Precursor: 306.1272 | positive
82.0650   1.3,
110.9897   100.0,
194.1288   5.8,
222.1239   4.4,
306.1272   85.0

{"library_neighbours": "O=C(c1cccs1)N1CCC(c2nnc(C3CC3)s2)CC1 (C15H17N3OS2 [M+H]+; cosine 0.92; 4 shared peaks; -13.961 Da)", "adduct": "[M+H]+", "candidate_formulas": "C15H19N3O2S (+0.4 ppm), C13H13F2N7 (-0.4 ppm), C7H21ClFN7OS (-0.5 ppm), C12H17F2N3O4 (+4.0 ppm); 20 CHNOPSFCl formulas within 5 ppm", "formula": "C15H19N3O2S", "smiles": "CC(C)c1nnc(C2CCN(C(=O)c3ccsc3)CC2)o1", "instrument": "Orbitrap ID-X", "collision_energy": "20% (normalized)"}
